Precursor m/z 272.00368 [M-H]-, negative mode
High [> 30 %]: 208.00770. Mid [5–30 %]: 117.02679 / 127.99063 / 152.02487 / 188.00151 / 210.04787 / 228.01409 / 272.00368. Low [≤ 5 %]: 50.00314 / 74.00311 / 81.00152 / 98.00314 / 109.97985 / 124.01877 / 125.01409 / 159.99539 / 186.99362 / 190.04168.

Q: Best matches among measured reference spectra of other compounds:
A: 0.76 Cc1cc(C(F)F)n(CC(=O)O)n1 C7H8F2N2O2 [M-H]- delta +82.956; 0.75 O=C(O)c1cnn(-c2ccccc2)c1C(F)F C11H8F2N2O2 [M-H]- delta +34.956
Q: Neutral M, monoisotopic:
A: 273.0117
Q: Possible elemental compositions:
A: C7H13Cl2N3O2S (+1.5 ppm), C12H5FN3O2P (+2.3 ppm), C10H6ClF2N3O2 (-2.6 ppm), C9H7NO9 (-4.1 ppm); 16 CHNOPSFCl formulas within 5 ppm
Q: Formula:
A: C10H6ClF2N3O2
Q: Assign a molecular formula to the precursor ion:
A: C10H5ClF2N3O2-
Q: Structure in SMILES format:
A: O=C(O)c1cnn(-c2ncccc2Cl)c1C(F)F
Q: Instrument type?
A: Orbitrap ID-X
Q: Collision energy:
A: NCE 15/20/60 merged
